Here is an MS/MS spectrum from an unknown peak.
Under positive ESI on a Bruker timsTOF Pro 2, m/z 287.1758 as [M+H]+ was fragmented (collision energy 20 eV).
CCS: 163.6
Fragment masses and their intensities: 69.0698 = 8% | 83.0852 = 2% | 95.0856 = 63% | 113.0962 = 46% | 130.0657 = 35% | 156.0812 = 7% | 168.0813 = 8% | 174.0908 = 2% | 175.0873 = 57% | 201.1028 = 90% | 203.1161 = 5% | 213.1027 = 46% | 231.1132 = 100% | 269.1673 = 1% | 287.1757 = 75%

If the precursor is [M+H]+, then M = 287.1758 - 1.0073 = 286.1685 Da.
10 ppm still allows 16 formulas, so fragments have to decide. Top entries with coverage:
C8H24FN6O2P +1.0 ppm, 85%
C17H22N2O2 +1.4 ppm, 98%
C7H20F2N8O2 +2.8 ppm, 78%
C12H23ClN6 +4.4 ppm, 78%
C10H19FN8O +6.8 ppm, 59%
Most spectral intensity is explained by C17H22N2O2; it sits at +1.4 ppm with RDBE 8.
My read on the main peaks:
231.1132 C13H15N2O2+, loss of C4H8
213.1027 C13H13N2O+, loss of C4H10O
201.1028 C12H13N2O+, loss of C5H10O
175.0873 C10H11N2O+, loss of C7H12O
95.0856 C7H11+, loss of C10H12N2O2
Confirmed: CC1(C)CC(NC(=O)Cn2ccc3ccccc32)CCO1 (C17H22N2O2).
